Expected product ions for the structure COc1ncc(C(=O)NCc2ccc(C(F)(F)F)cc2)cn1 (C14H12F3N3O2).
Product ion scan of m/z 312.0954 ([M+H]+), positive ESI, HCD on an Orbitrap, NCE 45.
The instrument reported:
- tall (above 30% of base peak): 96.0442 / 100.0391 / 137.0344 / 139.0501 / 159.0416
- medium (5-30%): 55.0178 / 82.0285 / 84.0442 / 96.0078 / 127.0501 / 174.0525 / 206.0271
